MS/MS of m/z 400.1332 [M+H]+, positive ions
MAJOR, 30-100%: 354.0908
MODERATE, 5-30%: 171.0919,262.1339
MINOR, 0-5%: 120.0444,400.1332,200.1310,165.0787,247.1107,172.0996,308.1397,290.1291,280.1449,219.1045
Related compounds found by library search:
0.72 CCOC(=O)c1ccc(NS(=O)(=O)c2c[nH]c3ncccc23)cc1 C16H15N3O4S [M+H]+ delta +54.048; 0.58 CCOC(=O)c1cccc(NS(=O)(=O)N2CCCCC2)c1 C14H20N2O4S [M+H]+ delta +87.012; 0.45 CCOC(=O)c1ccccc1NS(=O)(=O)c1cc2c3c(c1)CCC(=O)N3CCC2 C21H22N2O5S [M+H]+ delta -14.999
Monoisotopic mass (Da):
399.1253
Composition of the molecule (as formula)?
C20H21N3O4S
Major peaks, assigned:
354.0908 C18H16N3O3S+, 171.0919 C11H11N2+, 120.0444 C7H6NO+
What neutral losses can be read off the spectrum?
C2H6O (ethanol) to 354.0908
Connectivity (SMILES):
CCOC(=O)c1cccc(NS(=O)(=O)c2cc(-c3cc(C)[nH]n3)ccc2C)c1
State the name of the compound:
ETHYL 3-[2-METHYL-5-(3-METHYL-1H-PYRAZOL-5-YL)BENZENESULFONAMIDO]BENZOATE
Which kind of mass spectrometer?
Orbitrap ID-X
CE:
30% (normalized)
